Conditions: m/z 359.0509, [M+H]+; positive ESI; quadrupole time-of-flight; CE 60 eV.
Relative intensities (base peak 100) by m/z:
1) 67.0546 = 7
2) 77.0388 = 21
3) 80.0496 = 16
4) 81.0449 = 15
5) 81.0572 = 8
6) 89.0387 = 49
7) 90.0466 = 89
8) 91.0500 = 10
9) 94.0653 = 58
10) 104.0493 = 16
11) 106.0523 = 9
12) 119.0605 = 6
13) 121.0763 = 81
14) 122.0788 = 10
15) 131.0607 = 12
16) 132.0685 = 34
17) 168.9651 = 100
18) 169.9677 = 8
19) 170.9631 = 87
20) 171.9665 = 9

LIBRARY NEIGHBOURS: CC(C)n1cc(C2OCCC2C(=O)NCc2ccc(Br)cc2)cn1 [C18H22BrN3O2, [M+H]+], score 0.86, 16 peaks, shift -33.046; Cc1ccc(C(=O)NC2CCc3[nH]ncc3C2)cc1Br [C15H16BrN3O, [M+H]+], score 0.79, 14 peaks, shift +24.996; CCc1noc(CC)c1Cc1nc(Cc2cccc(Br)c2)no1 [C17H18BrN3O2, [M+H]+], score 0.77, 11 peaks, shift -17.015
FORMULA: C16H15BrN4O
FRAGMENTS: 168.9651 C7H6Br+; 121.0763 C7H9N2+; 94.0653 C6H8N+; 90.0466 C7H6+; 89.0387 C7H5+
DIAGNOSTIC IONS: 77.0388 = phenyl
RDBE: 11
SMILES: Brc1ccccc1Cc1noc(C2CCc3cn[nH]c3C2)n1
